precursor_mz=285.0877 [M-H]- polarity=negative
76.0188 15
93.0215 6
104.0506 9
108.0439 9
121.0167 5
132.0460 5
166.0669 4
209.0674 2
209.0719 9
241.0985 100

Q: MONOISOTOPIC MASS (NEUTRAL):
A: 286.0954
Q: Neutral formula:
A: C15H14N2O4
Q: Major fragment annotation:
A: 241.0985 C14H13N2O2-, 209.0719 C13H9N2O-, 108.0439 C6H6NO-, 104.0506 C7H6N-, 76.0188 C5H2N-
Q: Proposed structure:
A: c1cccc(C(NC(=O)c2ccc(OC)nc2)C(=O)O)c1
Q: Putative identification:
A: 2-[(6-methoxypyridin-3-yl)formamido]-2-phenylacetic acid
Q: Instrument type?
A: Bruker timsTOF Pro 2
Q: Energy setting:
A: stepped 20/40/60 eV
Q: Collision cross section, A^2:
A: 244.8
